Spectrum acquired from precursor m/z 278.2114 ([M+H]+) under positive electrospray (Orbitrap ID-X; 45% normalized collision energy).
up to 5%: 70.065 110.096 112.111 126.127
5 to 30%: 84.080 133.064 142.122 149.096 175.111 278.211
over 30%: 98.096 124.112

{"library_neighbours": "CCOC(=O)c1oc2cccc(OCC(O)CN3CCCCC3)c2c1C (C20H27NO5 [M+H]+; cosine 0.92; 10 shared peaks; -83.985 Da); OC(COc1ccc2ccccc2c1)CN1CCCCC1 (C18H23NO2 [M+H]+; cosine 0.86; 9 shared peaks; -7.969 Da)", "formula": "C17H27NO2", "smiles": "CCCc1ccc(OCC(O)CN2CCCCC2)cc1"}
